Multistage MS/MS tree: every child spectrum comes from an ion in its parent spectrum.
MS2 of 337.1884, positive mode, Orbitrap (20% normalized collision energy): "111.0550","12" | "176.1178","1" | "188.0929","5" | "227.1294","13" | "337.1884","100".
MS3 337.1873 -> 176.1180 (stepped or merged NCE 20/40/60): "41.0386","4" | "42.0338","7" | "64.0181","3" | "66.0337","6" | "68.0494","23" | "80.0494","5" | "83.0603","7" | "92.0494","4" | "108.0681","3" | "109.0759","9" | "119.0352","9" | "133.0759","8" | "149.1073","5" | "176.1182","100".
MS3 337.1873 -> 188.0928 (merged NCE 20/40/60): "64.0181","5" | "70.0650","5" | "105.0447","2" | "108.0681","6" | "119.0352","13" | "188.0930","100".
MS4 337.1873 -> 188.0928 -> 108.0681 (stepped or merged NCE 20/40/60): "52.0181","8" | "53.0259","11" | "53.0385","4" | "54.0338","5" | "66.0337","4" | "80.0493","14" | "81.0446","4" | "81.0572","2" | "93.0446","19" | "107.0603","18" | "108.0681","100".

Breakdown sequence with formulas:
C17H21N8+ -(C7H7N5)-> C10H14N3+
C17H21N8+ -(C8H11N3)-> C9H10N5+ -(C3H2N3)-> C6H8N2+
What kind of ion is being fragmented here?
[M+H]+
Deduce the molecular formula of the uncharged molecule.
C17H20N8
Elucidated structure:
Cc1cc(N2CCN(c3ncnc4[nH]ncc34)CC2)nc(C2CC2)n1
